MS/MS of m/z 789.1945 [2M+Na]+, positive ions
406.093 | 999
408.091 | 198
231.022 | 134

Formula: C20H18ClN3O3
Fragments: 231.022 C13H8ClO2+
Groups: amide, benzene ring, piperidine, aryl chloride
Smiles: O=C(c1ccc(Oc2cccc(Cl)c2)cc1)N1CCCCC1c1ncon1
Instrument: Bruker timsTOF Pro 2
Collision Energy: stepped 20/40/60 eV
Ccs: 276.2
